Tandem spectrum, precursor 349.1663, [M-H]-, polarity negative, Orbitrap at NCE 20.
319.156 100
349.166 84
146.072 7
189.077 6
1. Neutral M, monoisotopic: 350.1743
2. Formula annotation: C20H22N4O2
3. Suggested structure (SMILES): Cc1cc(C(=O)N2CCC(CO)(c3ccccc3)C2)c2c(C)[nH]nc2n1
